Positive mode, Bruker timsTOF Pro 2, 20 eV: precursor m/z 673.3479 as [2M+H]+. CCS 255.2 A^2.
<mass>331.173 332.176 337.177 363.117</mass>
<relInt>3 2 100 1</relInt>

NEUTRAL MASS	336.1699
FORMULA	C18H20N6O
PRECURSOR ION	C36H41N12O2+
FRAGMENTS	337.177 C18H21N6O+
